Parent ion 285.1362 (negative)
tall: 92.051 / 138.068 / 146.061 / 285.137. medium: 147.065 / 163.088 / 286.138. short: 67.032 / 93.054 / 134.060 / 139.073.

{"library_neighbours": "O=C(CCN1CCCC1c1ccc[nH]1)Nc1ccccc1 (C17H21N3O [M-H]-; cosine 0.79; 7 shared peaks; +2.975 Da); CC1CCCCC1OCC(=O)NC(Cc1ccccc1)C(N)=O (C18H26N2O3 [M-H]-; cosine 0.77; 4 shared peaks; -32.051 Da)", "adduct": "[M-H]-", "neutral_mass": "286.1430", "candidate_formulas": "C15H18N4O2 (+1.7 ppm), C12H19FN4O3 (-2.2 ppm), C8H15FN10O (+7.1 ppm), C8H23FN6S2 (+8.8 ppm); 22 CHNOPSFCl formulas within 10 ppm", "formula": "C15H18N4O2", "smiles": "CC(C(=O)NCCC(=O)Nc1ccccc1)n1cccn1", "instrument": "Bruker timsTOF Pro 2", "collision_energy": "20/40/60 eV combined", "ccs": "168.7"}
